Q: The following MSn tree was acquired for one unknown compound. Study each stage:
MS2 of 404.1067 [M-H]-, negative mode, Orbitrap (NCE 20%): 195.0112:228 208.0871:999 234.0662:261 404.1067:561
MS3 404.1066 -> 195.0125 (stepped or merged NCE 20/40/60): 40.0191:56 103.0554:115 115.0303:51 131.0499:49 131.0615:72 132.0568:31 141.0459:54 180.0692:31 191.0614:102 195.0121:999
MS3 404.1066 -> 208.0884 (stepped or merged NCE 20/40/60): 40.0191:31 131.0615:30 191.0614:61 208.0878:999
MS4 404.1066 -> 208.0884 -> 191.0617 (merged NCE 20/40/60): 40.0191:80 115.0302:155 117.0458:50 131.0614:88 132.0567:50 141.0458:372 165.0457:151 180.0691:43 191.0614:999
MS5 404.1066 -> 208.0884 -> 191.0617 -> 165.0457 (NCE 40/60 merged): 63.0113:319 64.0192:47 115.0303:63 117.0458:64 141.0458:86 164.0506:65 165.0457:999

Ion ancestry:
C22H18N3O3S- -(C13H11N3)-> C9H7O3S-
C22H18N3O3S- -(C9H8O3S)-> C13H10N3- -(H3N)-> C13H7N2- -(C2H2)-> C11H5N2-
1. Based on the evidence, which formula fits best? C22H19N3O3S
2. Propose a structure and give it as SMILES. c1ccc2nc(-c3ccccc3NC(=O)c3ccccc3S(=O)(=O)CC)[nH]c2c1
